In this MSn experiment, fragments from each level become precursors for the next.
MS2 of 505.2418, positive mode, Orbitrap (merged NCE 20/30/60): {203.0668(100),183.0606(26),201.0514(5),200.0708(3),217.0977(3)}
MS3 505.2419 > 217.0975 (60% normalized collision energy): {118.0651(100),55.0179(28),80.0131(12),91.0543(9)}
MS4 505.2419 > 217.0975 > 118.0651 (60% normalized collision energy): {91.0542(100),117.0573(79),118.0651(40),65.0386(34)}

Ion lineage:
C29H31F2N4O2+ -(C17H18F2N2)-> C12H13N2O2+ -(C4H5NO2)-> C8H8N+
Adduct	[M+H]+
Formula	C29H30F2N4O2
Class	Benzenoids > Benzene and substituted derivatives > Diphenylmethanes
Smiles	C(c1ccc(F)cc1)(c1ccc(F)cc1)N1CCN(C(=O)CC(N)C(=O)N2Cc3ccccc3C2)CC1
Name	1G244
